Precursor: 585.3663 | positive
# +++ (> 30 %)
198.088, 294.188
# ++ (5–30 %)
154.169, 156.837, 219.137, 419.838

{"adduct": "[2M+H]+", "neutral_mass": "292.1787", "formula": "C16H24N2O3", "smiles": "COc1ccccc1CCN(C)C(=O)C1CC(OC)CN1", "instrument": "Bruker timsTOF Pro 2", "collision_energy": "40 eV", "ccs": "221.2"}
